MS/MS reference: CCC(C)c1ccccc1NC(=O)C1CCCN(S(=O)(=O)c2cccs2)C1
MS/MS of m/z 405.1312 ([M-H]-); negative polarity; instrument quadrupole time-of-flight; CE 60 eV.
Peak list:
63.9637 6 O2S-
64.9716 4 HO2S-
77.9661 7 NO2S-
82.9971 100 C4H3S-
96.9992 5 C4H3NS-
97.0122 5
146.9579 56 C4H3O2S2-
148.1128 4 C10H14N-
161.9687 25 C4H4NO2S2-
187.9844 18 C6H6NO2S2-
230.0320 13 C9H12NO2S2-
Collision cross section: 192.3
